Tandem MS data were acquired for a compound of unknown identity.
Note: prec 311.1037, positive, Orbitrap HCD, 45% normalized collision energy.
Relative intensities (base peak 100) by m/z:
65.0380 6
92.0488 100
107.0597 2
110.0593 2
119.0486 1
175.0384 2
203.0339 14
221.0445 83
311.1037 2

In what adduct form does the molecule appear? [M+H]+. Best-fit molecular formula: C17H14N2O4. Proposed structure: c1ccc(CNC(=O)c2cc3cccc(OC)c3oc2=O)cn1.
